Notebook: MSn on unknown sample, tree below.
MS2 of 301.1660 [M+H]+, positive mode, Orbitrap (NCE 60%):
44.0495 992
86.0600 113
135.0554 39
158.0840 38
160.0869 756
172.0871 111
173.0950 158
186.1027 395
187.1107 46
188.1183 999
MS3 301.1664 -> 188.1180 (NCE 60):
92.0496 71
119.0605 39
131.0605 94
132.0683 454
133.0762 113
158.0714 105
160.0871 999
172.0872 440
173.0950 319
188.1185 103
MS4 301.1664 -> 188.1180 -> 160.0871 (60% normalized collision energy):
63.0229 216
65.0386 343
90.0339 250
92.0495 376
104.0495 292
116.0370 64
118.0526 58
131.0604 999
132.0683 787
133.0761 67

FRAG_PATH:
C16H21N4O2+ -(C5H7NO2)-> C11H14N3+ -(C2H4)-> C9H10N3+
formula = C16H20N4O2
smiles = c12c(ccc3c1ncn3C)N(C(=O)CN(C)C(C)=O)CCC2
